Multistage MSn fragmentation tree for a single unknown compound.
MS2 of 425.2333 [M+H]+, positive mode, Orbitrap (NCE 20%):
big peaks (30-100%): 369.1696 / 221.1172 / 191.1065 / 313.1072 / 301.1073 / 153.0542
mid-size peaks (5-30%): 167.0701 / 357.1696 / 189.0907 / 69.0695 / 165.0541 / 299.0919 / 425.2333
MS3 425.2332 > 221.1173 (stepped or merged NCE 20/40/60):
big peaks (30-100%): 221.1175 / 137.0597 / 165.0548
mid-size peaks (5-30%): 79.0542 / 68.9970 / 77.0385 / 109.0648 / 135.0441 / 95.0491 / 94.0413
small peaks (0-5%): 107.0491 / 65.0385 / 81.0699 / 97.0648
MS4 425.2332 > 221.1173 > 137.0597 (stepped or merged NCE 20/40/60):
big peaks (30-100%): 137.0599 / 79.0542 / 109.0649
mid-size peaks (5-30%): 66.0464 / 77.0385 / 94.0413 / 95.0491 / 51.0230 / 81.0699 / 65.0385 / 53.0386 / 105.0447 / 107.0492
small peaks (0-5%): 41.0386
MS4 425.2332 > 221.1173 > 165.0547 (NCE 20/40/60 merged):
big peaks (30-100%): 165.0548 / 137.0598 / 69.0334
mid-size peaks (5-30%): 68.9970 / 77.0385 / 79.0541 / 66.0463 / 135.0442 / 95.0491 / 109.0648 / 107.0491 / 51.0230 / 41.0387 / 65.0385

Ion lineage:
C26H33O5+ -(C13H16O2)-> C13H17O3+ -(C5H8O)-> C8H9O2+
C26H33O5+ -(C13H16O2)-> C13H17O3+ -(C4H8)-> C9H9O3+
{"formula": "C26H32O5", "np_class": "Shikimates and Phenylpropanoids > Isoflavonoids > Isoflavanones", "smiles": "COc1c(CC=C(C)C)c(O)cc2c1CC(c1ccc(O)c(CC=C(C)C)c1O)CO2", "name": "Licoricidin", "main_family": "Fabaceae"}
